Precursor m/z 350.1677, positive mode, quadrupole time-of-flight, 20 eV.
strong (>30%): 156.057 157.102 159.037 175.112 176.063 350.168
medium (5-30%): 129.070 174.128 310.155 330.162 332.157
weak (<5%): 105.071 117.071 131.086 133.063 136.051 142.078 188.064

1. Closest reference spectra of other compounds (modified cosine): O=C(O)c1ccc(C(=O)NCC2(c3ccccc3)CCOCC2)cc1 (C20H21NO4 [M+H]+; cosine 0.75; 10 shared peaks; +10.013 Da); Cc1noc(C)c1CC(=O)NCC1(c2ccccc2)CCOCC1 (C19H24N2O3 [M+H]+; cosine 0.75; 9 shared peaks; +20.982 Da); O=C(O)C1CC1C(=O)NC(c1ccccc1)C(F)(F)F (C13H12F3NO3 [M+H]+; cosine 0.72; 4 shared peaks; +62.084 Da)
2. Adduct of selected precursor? [M+H]+
3. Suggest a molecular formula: C18H21F2N3O2
4. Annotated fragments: 176.063 C6H8F2N3O+, 175.112 C12H15O+, 159.037 C6H5F2N2O+, 157.102 C12H13+, 156.057 C6H7FN3O+
5. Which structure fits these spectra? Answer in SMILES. CCC1(CNC(=O)c2cnn(C)c2C(F)F)OCCc2ccccc21
